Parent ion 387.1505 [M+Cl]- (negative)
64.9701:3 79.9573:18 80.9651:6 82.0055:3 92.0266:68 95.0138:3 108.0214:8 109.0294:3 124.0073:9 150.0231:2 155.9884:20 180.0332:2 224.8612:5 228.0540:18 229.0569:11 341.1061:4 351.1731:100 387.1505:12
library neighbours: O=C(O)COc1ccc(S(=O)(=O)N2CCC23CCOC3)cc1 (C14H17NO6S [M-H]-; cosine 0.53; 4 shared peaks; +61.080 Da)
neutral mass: 352.1821
formula: C18H28N2O3S
precursor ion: C18H28ClN2O3S-
neutral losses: ClH (hydrogen chloride) to 351.1731
class: Benzenesulfonamides
smiles: CC1CCN(CCC2CCCN2S(=O)(=O)c2cccc(O)c2)CC1
instrument: Orbitrap ID-X, MSn scans merged into one pseudo-MS2
collision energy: merged NCE 15/20/40/60
